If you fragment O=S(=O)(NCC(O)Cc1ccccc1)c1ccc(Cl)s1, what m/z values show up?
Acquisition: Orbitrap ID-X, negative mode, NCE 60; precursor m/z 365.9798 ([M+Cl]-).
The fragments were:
masses: [64.9697,80.9799,94.9830,110.0068,116.9566,126.0018,144.9514,149.0461,159.9527,180.9186,195.9294,237.9401]
heights: [19,100,27,5,73,5,8,9,40,13,14,8]
